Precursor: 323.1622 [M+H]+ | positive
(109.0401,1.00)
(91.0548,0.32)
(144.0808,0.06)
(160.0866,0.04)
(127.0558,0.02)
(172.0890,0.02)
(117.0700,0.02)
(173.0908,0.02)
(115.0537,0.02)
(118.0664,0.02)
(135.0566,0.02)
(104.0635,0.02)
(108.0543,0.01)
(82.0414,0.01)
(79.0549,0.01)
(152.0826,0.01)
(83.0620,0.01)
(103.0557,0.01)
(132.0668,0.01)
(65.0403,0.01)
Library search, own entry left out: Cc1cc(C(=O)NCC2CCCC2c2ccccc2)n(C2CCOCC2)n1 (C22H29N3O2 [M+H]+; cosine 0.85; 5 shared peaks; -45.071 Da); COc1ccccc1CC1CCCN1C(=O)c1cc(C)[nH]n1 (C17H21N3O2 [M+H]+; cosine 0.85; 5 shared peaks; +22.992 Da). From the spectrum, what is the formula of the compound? C17H18N6O. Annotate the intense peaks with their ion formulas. 160.0866 C9H10N3+, 109.0401 C5H5N2O+, 91.0548 C7H7+. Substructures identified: amide, benzene ring, pyrazole. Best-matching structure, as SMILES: Cc1cc(C(=O)N2CCn3c(Cc4ccccc4)nnc3C2)[nH]n1. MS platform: Bruker timsTOF Pro 2. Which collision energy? 60 eV. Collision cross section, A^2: 180.9.
